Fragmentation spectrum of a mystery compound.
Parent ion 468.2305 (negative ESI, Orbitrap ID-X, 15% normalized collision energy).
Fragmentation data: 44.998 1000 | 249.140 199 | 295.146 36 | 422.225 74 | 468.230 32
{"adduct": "[M+HCOO]-", "formula": "C25H30FN3O2", "smiles": "C1(NC(=O)N2CCC(C(=O)NCc3ccc(C)c(F)c3)CC2)CC(c2ccccc2)C1"}
